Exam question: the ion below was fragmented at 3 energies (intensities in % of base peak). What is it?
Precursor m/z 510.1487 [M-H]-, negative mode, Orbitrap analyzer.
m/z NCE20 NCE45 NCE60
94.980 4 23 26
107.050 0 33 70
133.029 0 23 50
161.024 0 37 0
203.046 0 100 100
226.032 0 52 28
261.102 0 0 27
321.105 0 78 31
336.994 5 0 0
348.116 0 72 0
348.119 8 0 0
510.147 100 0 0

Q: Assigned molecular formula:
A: C29H25N3O4S
Q: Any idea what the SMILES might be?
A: C1CN(C(=O)c2ccccc2C)c2ccc(-c3nc(NC(=O)Cc4ccc5c(c4)OCO5)sc3C)cc21
